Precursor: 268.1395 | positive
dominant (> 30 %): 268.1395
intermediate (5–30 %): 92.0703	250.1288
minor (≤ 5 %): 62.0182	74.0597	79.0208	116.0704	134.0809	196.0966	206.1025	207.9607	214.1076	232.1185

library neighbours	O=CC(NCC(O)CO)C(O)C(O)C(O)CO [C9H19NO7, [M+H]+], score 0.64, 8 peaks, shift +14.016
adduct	[M+H]+
formula	C10H21NO7
precursor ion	C10H22NO7+
class	Organic oxygen compounds > Organooxygen compounds > Alcohols and polyols
smiles	OCC(CO)NC1CC(O)(CO)C(O)C(O)C1O
name	voglibose
instrument	Orbitrap ID-X
collision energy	NCE 20%
